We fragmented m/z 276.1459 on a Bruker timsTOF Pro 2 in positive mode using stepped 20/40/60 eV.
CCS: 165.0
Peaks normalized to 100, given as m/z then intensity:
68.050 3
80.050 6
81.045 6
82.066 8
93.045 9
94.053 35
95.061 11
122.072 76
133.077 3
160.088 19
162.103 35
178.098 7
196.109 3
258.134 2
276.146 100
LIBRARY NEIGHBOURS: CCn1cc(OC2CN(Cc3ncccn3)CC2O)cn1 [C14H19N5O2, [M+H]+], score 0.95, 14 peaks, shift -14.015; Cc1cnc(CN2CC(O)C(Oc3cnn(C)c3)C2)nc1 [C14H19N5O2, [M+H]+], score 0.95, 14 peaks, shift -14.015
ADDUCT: [M+H]+
FORMULA: C13H17N5O2
FRAGMENTS: 162.103 C9H12N3+, 122.072 C6H8N3+, 94.053 C5H6N2+
GROUPS: alcohol, tertiary amine, pyrrolidine, pyrazole, pyrimidine
NAME: (3R,4R)-4-[(1-methyl-1H-pyrazol-4-yl)oxy]-1-[(pyrimidin-2-yl)methyl]pyrrolidin-3-ol
SMILES: Cn1cc(OC2CN(Cc3ncccn3)CC2O)cn1
